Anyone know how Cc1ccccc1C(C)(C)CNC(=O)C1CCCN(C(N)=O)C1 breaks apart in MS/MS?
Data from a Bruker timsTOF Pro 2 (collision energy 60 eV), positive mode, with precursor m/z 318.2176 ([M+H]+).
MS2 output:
0-5%	67.0545 [C5H7+]	94.0655 [C6H8N+]	82.0651 [C5H8N+]
5-30%	91.0545 [C7H7+]	77.0387 [C6H5+]	79.0543 [C6H7+]	103.0546	119.0497	112.0762 [C6H10NO+]	119.0856 [C9H11+]
30-100%	105.0704	84.0809 [C5H10N+]
CCS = 176.2
